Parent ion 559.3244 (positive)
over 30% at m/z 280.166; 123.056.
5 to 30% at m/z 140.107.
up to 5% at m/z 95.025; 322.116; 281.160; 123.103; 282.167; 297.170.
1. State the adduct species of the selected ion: [2M+H]+
2. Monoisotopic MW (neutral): 279.1583
3. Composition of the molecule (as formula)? C14H21N3O3
4. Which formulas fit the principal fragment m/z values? 280.166 C14H22N3O3+; 140.107 C8H14NO+; 123.056 C6H7N2O+; 95.025 C4H3N2O+
5. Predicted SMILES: CCn1cc(C(=O)N2CCCCC2CCC(=O)O)cn1
6. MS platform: Bruker timsTOF Pro 2
7. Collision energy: stepped 20/40/60 eV
8. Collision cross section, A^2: 225.0
